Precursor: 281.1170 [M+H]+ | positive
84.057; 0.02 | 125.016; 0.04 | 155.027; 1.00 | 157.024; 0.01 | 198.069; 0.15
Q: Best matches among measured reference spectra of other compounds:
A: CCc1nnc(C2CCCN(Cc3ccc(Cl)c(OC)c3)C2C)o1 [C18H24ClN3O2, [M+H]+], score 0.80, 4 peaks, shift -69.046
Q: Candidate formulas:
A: C9H18FN4O3P (-1.2 ppm), C13H17ClN4O (+2.3 ppm), C12H22Cl2N2O (-4.3 ppm), C14H12N6O (+8.8 ppm), C10H17FN2O6 (+9.5 ppm); 30 CHNOPSFCl formulas within 10 ppm
Q: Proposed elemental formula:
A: C13H17ClN4O
Q: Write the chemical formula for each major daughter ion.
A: 198.069 C10H13ClNO+; 155.027 C8H8ClO+; 125.016 C7H6Cl+
Q: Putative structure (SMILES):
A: c1(OC)cc(Cl)ccc1CNC(C)c1ncnn1C
Q: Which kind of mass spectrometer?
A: Bruker timsTOF Pro 2
Q: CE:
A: 20 eV
Q: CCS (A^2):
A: 164.4
